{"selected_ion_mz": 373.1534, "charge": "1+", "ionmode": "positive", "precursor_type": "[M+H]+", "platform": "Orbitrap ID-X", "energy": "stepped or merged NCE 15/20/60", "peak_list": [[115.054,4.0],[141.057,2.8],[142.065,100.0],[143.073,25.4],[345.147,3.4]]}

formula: C19H16N8O
fragments: 143.073 C10H9N+; 142.065 C10H8N+
class: Organoheterocyclic compounds / Quinolines and derivatives
smiles: OCCn1cc(-c2cnc3nnn(Cc4ccc5ncccc5c4)c3n2)cn1
